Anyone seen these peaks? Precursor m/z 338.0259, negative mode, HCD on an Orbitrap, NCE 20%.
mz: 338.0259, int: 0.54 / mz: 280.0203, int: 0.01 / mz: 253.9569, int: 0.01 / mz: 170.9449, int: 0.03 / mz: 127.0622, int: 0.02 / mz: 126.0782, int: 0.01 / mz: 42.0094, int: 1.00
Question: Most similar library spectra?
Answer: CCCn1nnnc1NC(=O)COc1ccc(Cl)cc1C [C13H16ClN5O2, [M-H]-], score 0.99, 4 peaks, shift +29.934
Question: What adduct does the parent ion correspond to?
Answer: [M-H]-
Question: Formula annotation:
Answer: C12H14BrN5O2
Question: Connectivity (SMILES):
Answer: CCCn1nnnc1NC(=O)COc1ccc(Br)cc1
Question: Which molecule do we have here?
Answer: 2-(4-bromophenoxy)-N-(1-propyl-1H-tetraazol-5-yl)acetamide
